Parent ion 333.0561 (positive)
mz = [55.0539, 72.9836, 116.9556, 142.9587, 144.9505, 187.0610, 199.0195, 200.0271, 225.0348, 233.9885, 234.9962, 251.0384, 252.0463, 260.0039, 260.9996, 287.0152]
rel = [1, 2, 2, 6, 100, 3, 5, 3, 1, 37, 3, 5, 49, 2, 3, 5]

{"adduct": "[M+H]+", "formula": "C15H13ClN4OS", "fragments": "287.0152 C13H8ClN4S+; 144.9505 C5H2ClOS+; 142.9587 C5H2ClNS+", "smiles": "O=C(Nc1cccn2c(C3CCC3)nnc12)c1ccc(Cl)s1", "name": "5-CHLORO-N-{3-CYCLOBUTYL-[1,2,4]TRIAZOLO[4,3-A]PYRIDIN-8-YL}THIOPHENE-2-CARBOXAMIDE", "instrument": "Orbitrap ID-X", "collision_energy": "NCE 60%"}
